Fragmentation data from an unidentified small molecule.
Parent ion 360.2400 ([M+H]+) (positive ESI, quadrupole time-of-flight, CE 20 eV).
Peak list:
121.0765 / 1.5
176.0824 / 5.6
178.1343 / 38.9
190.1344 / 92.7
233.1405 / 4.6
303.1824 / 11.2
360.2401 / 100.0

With [M+H]+ as the ion type, we get M = 360.2400 - 1.0073 = 359.2327.
formula_candidates=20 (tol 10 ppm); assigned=C19H29N5O2; error=+1.7 ppm; rdbe=8
Fragment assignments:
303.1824 C16H23N4O2+, loss of C3H7N
233.1405 C12H17N4O+, loss of C7H13NO
190.1344 C11H16N3+, loss of C8H14N2O2
178.1343 C10H16N3+, loss of C9H14N2O2
176.0824 C9H10N3O+, loss of C10H20N2O
Identified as N-{[6-(4-methylpiperazin-1-yl)pyridin-3-yl]methyl}-2-oxa-7-azaspiro[4.4]nonane-7-carboxamide (C19H29N5O2); SMILES: CN1CCN(c2ccc(CNC(=O)N3CCC4(CCOC4)C3)cn2)CC1
